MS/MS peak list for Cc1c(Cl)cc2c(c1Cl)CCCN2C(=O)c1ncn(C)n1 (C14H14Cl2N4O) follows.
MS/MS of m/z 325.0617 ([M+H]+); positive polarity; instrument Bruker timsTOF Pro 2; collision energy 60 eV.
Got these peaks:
mz,intensity
83.024,28
110.035,100
144.081,3
178.042,7
214.019,6
